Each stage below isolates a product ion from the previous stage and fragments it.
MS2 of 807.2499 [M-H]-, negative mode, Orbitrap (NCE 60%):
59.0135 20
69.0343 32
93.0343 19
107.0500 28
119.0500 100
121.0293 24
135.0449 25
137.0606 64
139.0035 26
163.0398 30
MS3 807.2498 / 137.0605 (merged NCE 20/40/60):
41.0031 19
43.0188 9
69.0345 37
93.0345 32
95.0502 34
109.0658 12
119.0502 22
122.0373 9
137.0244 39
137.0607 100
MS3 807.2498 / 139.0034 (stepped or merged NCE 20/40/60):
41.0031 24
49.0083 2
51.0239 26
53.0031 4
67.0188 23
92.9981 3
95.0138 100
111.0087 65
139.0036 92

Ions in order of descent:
C41H43O17-, minus C33H34O15 gives C8H9O2-
C41H43O17-, minus C35H40O13 gives C6H3O4-
Formula	C41H44O17
Class	Lipids and lipid-like molecules > Prenol lipids > Terpene glycosides
Smiles	O=C(C=Cc1ccccc1)OCC=C1C(OC2OC(CO)C(O)C(O)C2O)OC=C(C(=O)OCCc2ccc(O)c(O)c2)C1CC(=O)OCCc1ccc(O)c(O)c1
